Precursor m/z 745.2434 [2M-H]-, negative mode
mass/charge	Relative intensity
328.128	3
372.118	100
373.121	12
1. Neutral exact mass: 373.1249
2. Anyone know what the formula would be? C16H18F3N3O4
3. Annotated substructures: carboxylic acid, amide, furan, pyrazole, trifluoromethyl
4. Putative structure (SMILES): CCc1oc(C(=O)NC(c2c(C)nn(C)c2C)C(F)(F)F)cc1C(=O)O
5. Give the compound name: 2-ethyl-5-{[2,2,2-trifluoro-1-(1,3,5-trimethyl-1H-pyrazol-4-yl)ethyl]carbamoyl}furan-3-carboxylic acid
6. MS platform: Bruker timsTOF Pro 2
7. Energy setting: 20 eV
8. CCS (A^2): 256.6
